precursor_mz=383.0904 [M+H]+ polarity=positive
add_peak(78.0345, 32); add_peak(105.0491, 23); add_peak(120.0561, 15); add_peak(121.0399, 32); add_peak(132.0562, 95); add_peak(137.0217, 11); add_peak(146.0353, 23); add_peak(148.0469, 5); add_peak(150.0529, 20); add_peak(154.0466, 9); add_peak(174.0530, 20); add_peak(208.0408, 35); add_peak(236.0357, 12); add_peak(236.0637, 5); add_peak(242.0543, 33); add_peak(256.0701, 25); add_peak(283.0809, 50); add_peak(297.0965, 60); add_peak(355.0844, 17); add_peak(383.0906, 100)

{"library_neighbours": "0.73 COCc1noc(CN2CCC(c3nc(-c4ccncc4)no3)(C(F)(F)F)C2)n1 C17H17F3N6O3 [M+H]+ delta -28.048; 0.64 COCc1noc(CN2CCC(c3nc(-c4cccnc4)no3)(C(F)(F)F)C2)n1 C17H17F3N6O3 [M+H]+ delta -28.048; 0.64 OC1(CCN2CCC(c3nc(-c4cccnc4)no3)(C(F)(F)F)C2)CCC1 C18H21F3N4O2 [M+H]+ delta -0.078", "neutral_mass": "382.0824", "candidate_formulas": "C11H25Cl2N2O6P (+1.0 ppm), C11H19ClN6O5S (+1.3 ppm), C15H13F3N6OS (+2.0 ppm), C17H19FN2O3S2 (+2.6 ppm), C10H16F2N8O2S2 (+6.7 ppm); 185 CHNOPSFCl formulas within 10 ppm", "formula": "C15H13F3N6OS", "precursor_ion": "C15H14F3N6OS+", "fragments": "297.0965 C13H12F3N4O+; 283.0809 C12H10F3N4O+; 256.0701 C11H9F3N3O+; 242.0543 C10H7F3N3O+; 132.0562 C7H6N3+", "smiles": "FC(F)(F)C1(c2nc(-c3cccnc3)no2)CCN(Cc2cnns2)C1", "instrument": "Bruker timsTOF Pro 2", "collision_energy": "20/40/60 eV combined", "ccs": "177.5"}
